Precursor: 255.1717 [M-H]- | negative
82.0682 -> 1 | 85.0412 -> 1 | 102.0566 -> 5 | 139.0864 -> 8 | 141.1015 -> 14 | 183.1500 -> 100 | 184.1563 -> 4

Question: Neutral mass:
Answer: 256.1787
Question: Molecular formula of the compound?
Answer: C13H24N2O3
Question: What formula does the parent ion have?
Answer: C13H23N2O3-
Question: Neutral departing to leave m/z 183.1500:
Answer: C3H4O2
Question: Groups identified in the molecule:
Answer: carboxylic acid; amide; tertiary amine; piperidine
Question: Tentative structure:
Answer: CCCN1CCCCC1C(=O)N(C)CCC(=O)O
Question: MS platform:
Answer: Bruker timsTOF Pro 2
Question: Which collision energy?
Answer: 40 eV
Question: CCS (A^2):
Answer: 166.6
